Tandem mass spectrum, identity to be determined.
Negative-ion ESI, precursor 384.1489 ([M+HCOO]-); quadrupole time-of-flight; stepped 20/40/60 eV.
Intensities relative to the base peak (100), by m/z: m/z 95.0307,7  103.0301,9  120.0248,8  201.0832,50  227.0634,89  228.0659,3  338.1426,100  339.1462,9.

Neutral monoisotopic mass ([M+HCOO]-): 384.1489 - 44.9982 = 339.1507 Da
formula_candidates=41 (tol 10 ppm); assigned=C18H18FN5O; error=+3.4 ppm; rdbe=12
MS2 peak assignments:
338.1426 C18H17FN5O-, loss of formic acid from the adduct (CH2O2)
227.0634 C13H8FN2O-, loss of C6H11N3O2
201.0832 C12H10FN2-, loss of C7H9N3O3
120.0248 C7H3FN-, loss of C12H16N4O3
103.0301 C6H3N2-, loss of C13H16FN3O3
95.0307 C6H4F-, loss of C13H15N5O3
Assign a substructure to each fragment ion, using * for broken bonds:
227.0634 *C(=O)NC(c1cccc(F)c1)c1ccccn1
201.0832 *NC(c1cccc(F)c1)c1ccccn1
120.0248 *NC(*)c1cccc(F)c1
103.0301 *NC(*)c1ccccn1
We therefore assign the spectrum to Cc1nn(C)cc1NC(=O)NC(c1cccc(F)c1)c1ccccn1, a compound of formula C18H18FN5O.
